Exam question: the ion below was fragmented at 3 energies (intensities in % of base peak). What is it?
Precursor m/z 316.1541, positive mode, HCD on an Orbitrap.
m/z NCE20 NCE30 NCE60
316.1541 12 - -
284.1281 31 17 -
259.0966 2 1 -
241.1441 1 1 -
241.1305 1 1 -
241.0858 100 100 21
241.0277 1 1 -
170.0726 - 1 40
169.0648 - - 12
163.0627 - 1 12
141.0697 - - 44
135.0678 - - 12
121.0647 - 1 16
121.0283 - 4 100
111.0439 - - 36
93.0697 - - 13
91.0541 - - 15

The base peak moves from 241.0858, C15H13O3+, at the lowest energy to 121.0283, C7H5O2+, at the highest.
Q: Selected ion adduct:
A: [M+H]+
Q: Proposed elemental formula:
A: C18H21NO4
Q: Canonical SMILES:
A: COCCNC(=O)c1cccc(OCCOc2ccccc2)c1
